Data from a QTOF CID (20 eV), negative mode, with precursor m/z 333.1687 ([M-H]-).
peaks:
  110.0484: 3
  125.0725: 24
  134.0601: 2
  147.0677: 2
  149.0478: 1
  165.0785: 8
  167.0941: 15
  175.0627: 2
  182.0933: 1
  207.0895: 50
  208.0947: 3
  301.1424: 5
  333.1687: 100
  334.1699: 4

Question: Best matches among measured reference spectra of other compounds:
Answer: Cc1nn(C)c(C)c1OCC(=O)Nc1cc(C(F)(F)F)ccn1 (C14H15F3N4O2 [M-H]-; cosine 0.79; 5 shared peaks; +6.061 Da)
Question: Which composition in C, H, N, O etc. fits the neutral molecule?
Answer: C15H22N6O3
Question: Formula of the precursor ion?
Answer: C15H21N6O3-
Question: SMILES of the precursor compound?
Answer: Cc1nn(C)c(C)c1OCC(=O)N1CC(OC)CC1c1ncn[nH]1
